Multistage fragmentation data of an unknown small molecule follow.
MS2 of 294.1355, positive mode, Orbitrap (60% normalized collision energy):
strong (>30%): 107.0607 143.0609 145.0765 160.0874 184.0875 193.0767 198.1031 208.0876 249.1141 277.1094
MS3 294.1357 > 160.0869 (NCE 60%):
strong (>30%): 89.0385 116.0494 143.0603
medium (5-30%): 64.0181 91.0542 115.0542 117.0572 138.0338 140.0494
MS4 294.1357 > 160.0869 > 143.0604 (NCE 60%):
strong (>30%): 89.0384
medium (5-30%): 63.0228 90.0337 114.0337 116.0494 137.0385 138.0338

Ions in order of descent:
C16H16N5O+ -(C7H6N2O)-> C9H10N3+ -(H3N)-> C9H7N2+
Adduct: [M+H]+
Formula: C16H15N5O
Smiles: Cc1ccc2ncnc(N3Cc4nc(C)[nH]c(=O)c4C3)c2c1
